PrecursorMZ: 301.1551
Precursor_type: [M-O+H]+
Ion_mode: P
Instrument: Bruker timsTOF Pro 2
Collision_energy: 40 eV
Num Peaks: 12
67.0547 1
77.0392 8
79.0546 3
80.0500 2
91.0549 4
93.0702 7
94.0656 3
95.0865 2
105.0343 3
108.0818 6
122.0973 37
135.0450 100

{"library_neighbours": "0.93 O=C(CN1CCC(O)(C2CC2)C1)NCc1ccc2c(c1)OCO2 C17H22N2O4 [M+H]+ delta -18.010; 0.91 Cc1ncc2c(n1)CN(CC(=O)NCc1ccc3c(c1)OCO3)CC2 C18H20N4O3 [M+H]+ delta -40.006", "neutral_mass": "316.1423", "formula": "C17H20N2O4", "rdbe": "9", "smiles": "CC(Oc1ccc(OCc2noc3c2CCCC3)cc1)C(N)=O"}
